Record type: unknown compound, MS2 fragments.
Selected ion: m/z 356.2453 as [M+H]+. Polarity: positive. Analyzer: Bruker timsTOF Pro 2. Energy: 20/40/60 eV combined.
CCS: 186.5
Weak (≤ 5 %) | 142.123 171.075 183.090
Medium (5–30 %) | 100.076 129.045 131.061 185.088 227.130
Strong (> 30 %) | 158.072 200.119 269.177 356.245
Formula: C20H29N5O
Smiles: N1(c2nc3ccccc3nc2NCC(C)CN2CCOCC2)CCCC1
